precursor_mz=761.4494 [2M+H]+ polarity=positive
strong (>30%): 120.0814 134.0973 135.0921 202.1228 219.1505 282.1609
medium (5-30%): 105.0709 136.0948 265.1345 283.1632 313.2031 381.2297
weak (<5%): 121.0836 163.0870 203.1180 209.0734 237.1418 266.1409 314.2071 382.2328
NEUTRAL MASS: 380.2212
FORMULA: C22H28N4O2
SMILES: CC1CCc2n[nH]cc2C1C(=O)NCc1ccccc1CN(C)C(=O)C1CC1
INSTRUMENT: Bruker timsTOF Pro 2
COLLISION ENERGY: 60 eV
CCS: 278.5
